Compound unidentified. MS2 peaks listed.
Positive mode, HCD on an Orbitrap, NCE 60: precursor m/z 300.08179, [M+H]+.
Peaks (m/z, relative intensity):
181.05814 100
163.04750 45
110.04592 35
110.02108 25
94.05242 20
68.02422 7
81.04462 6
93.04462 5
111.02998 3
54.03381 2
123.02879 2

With [M+H]+ as the ion type, we get M = 300.08179 - 1.0073 = 299.0745.
How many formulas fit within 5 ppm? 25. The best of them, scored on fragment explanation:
C10H8F3N7O +0.9 ppm, 100%
C7H9F4N7O2 -2.9 ppm, 100%
C8H13N9S2 +3.3 ppm, 100%
Although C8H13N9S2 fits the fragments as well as C10H8F3N7O does, the formula is C10H8F3N7O (+0.9 ppm, RDBE 9).
Taking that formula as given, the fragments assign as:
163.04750 C6H6F3N2+, loss of C4H3N5O
110.04592 C3H4N5+, loss of C7H5F3N2O
93.04462 C5H5N2+, loss of C5H4F3N5O
81.04462 C4H5N2+, loss of C6H4F3N5O
68.02422 C2H2N3+, loss of C8H7F3N4O
Annotated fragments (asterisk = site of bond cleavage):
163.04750 *Cc1ccn(CC(F)(F)F)n1
93.04462 *Cc1ccn(C*)n1
68.02422 *c1ncn[nH]1
Spectrum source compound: FC(F)(F)Cn1ccc(Cc2nc(-c3ncn[nH]3)no2)n1, C10H8F3N7O.
